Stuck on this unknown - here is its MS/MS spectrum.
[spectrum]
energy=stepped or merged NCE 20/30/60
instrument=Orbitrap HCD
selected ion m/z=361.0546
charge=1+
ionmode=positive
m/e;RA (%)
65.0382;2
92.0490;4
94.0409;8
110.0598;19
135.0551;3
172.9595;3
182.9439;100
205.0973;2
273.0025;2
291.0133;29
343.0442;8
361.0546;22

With [M+H]+ as the ion type, we get M = 361.0546 - 1.0073 = 360.0473.
Elemental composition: C17H17BrN2O2, 0.0 ppm, RDBE 10.
Observed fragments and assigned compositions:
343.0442 C17H16BrN2O+, loss of water (H2O)
291.0133 C13H12BrN2O+, loss of C4H6O
182.9439 C7H4BrO+, loss of C10H14N2O
135.0551 C7H7N2O+, loss of C10H11BrO
92.0490 C6H6N+, loss of C11H12BrNO2
Note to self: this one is CCCC(=O)Nc1cccc(NC(=O)c2ccccc2Br)c1, C17H17BrN2O2.
Compound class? Benzenoids > Benzene and substituted derivatives > Anilides
